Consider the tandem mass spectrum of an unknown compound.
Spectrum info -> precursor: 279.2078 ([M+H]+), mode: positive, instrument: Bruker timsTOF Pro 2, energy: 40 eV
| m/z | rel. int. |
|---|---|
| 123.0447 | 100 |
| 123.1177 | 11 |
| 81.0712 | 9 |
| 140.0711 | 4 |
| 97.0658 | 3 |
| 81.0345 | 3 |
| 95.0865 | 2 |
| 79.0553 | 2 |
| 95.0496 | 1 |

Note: [M+H]+ assumed; M = 279.2078 - 1.0073 = 278.2005 Da.
Accurate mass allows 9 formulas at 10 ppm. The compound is C16H26N2O2 (+3.9 ppm, 5 rings plus double bonds).
Product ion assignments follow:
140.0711 C7H10NO2+, loss of C9H17N
123.1177 C9H15+, loss of C7H12N2O2
123.0447 C7H7O2+, loss of C9H20N2
97.0658 C6H9O+, loss of C10H18N2O
81.0712 C6H9+, loss of C10H18N2O2
81.0345 C5H5O+, loss of C11H22N2O
Assigned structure Cc1cc(C(=O)NC2CC(C)(C)NC(C)(C)C2)c(C)o1; molecular formula C16H26N2O2.
